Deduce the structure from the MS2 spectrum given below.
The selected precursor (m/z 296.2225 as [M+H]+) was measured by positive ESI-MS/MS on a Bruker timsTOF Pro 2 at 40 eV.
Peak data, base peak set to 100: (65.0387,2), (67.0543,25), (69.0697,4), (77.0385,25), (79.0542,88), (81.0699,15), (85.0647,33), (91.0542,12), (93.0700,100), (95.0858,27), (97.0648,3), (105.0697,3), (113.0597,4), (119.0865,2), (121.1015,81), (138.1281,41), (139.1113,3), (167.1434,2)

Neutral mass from [M+H]+: 296.2225 - 1.0073 = 295.2152 Da.
Mass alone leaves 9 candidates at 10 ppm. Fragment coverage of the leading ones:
C10H29N7OS -0.7 ppm, 8%
C17H29NO3 +1.6 ppm, 100%
C11H30N5O2P +5.1 ppm, 8%
C15H26FN5 -6.8 ppm, 91%
Only C17H29NO3 explains m/z 113.0597, assigning it to C6H9O2+; C15H26FN5 does not.
Fragment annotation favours C17H29NO3, with a +1.6 ppm error and RDBE of 4.
Peak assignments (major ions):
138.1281 C9H16N+, loss of C8H14O3
121.1015 C9H13+, loss of C8H17NO3
95.0858 C7H11+, loss of C10H19NO3
93.0700 C7H9+, loss of C10H21NO3
85.0647 C5H9O+, loss of C12H21NO2
79.0542 C6H7+, loss of C11H23NO3
67.0543 C5H7+, loss of C12H23NO3
Note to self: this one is CCOC1CC(NC(=O)C2CCOCC2)C12CCCCC2, C17H29NO3.
